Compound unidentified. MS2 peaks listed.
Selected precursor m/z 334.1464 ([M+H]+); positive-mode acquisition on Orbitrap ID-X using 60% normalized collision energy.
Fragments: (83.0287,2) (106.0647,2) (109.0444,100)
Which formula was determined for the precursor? C19H17FN5+
Anyone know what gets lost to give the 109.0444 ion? C12H11N5
What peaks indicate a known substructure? 109.0444 = fluorobenzyl
Elemental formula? C19H16FN5
Write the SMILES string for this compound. Cc1ccccc1-n1ncc2c(NCc3ccc(F)cc3)ncnc21
